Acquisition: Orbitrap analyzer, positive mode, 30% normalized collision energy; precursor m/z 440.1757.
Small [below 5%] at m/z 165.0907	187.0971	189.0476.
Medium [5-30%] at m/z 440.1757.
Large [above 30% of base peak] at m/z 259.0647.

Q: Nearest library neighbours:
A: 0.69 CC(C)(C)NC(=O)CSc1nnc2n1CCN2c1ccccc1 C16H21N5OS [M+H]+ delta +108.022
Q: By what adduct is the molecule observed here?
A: [M+H]+
Q: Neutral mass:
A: 439.1678
Q: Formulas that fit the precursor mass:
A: C18H34Cl2F3NOS (-1.4 ppm), C22H25N5O3S (+1.4 ppm), C18H33NO7S2 (-3.2 ppm), C16H33ClF2NO6P (-4.1 ppm), C22H25F4N3S (-4.8 ppm); 97 CHNOPSFCl formulas within 5 ppm
Q: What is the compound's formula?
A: C22H25N5O3S
Q: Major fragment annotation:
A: 259.0647 C12H11N4OS+
Q: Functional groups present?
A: amide, methoxy, aniline nitrogen, thioether, benzene ring
Q: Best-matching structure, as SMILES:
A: COc1ccc(CCNC(=O)CSc2nnc3n2CCN3c2ccccc2)cc1OC
